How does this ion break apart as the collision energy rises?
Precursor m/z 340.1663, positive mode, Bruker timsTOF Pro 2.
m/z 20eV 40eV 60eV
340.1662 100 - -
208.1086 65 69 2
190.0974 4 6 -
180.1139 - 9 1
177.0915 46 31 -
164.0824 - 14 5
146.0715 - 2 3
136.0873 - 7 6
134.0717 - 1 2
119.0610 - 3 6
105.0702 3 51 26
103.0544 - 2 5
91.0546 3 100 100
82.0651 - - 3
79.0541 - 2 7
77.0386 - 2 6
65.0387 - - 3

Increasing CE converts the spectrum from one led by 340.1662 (C19H22N3O3+) to one led by 91.0546 (C7H7+).
ADDUCT	[M+H]+
FORMULA	C19H21N3O3
NAME	N-[1-(2-hydroxyethyl)-3-(2-methylfuran-3-yl)-1H-pyrazol-5-yl]-3-phenylpropanamide
SMILES	Cc1occc1-c1cc(NC(=O)CCc2ccccc2)n(CCO)n1
